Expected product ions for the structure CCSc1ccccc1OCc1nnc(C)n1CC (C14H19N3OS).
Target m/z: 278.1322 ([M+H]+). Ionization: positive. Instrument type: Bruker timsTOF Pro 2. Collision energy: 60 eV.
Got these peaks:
160.087(0.03) [C9H10N3+] 124.088(1.00) [C6H10N3+] 110.072(0.04) [C5H8N3+] 97.064(0.48) 96.055(0.05) [C4H6N3+] 91.054(0.06) [C7H7+] 70.065(0.04) 68.049(0.04)
Collision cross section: 163.5
